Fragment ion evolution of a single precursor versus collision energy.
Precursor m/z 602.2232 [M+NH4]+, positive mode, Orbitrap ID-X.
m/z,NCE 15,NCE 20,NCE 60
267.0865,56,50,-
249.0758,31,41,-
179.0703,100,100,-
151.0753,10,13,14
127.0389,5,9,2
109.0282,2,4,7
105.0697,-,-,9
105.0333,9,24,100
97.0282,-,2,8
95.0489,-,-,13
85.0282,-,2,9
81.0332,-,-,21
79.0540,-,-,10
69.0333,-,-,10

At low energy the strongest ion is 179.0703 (C10H11O3+), but at high energy 105.0333 (C7H5O+) outgrows it.
{"fragments": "267.0865 C13H15O6+; 249.0758 C13H13O5+; 179.0703 C10H11O3+; 151.0753 C9H11O2+; 105.0333 C7H5O+; 95.0489 C6H7O+; 81.0332 C5H5O+; 79.0540 C6H7+", "formula": "C30H32O12", "class": "Terpene glycosides", "np_class": "Terpenoids / Monoterpenoids / Pinane monoterpenoids", "name": "Benzoylpaeoniflorin", "smiles": "C1(COC(=O)c2ccccc2)OC(OC23CC4C5(O)CC2(C)OC(O5)C43COC(=O)c2ccccc2)C(O)C(O)C1O", "main_family": "Paeoniaceae"}
